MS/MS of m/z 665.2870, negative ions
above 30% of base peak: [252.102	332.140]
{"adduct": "[2M-H]-", "neutral_mass": "333.1477", "formula": "C20H19N3O2", "precursor_ion": "C40H37N6O4-", "fragments": "332.140 C20H18N3O2-", "groups": "amide, phenol, benzene ring, imidazole", "name": "(1S,2S)-2-(3-hydroxyphenyl)-N-[(1-phenyl-1H-imidazol-2-yl)methyl]cyclopropane-1-carboxamide", "smiles": "c1cc(O)cc(C2CC2C(=O)NCc2nccn2-c2ccccc2)c1", "instrument": "Bruker timsTOF Pro 2", "collision_energy": "40 eV", "ccs": "240.9"}
